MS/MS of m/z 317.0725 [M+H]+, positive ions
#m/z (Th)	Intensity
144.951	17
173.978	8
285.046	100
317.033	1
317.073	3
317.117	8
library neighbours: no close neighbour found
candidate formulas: C10H12N4O8 (-0.9 ppm), C13H17ClN2O3S (+1.2 ppm), C7H12F3N6O3P (-2.6 ppm), C22H8N2O (+4.9 ppm); 43 CHNOPSFCl formulas within 5 ppm
formula: C13H17ClN2O3S
fragments: 285.046 C12H14ClN2O2S+; 173.978 C6H5ClNOS+; 144.951 C5H2ClOS+
smiles: COC(=O)N1CCC(CNC(=O)c2ccc(Cl)s2)CC1
instrument: Orbitrap ID-X
collision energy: NCE 20
